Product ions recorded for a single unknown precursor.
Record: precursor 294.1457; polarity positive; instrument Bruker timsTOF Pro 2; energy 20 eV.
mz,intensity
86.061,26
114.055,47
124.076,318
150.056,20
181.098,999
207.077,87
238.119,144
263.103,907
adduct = [M+H]+
neutral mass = 293.1376
fragments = 263.103 C13H15N2O4+, 181.098 C9H13N2O2+, 124.076 C7H10NO+
formula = C14H19N3O4
rdbe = 7
smiles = CCC(=O)NCC(=O)Nc1cc(C(=O)NC)ccc1OC
